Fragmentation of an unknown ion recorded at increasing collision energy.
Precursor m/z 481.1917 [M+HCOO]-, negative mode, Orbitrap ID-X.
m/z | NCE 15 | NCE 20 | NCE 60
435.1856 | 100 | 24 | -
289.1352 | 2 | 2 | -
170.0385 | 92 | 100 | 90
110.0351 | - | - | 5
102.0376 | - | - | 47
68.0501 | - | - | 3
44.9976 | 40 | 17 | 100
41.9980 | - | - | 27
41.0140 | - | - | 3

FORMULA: C24H28N4O2S
SMILES: c1cc(C(=O)NC(Cc2ccccc2)c2nnc(N3CCSCC3)o2)ccc1C(C)C
